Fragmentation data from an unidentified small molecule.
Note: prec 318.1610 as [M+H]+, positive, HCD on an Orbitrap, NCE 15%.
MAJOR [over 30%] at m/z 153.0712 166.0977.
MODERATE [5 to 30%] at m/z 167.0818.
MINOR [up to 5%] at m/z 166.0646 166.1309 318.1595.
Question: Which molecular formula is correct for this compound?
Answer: C17H20FN3O2
Question: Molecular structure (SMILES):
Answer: COc1ccc(C(C)NC(=O)c2cn3c(n2)CCCC3)cc1F
